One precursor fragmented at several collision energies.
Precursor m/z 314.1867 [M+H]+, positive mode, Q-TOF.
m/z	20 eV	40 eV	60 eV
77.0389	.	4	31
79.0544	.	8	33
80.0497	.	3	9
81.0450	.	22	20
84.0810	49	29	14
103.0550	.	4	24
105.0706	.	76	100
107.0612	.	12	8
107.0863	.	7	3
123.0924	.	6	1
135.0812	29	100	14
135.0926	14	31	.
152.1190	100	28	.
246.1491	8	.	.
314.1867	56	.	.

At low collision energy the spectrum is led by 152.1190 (C8H14N3+); at high energy, 105.0706 (C8H9+) takes over.
FRAGMENTS: 152.1190 C8H14N3+; 135.0926 C8H11N2+; 135.0812 C9H11O+; 107.0612 C6H7N2+; 105.0706 C8H9+; 103.0550 C8H7+; 84.0810 C5H10N+; 81.0450 C4H5N2+
FORMULA: C18H23N3O2
SMILES: COc1ccc(C)cc1CC(=O)N1CCCCC1c1cn[nH]c1
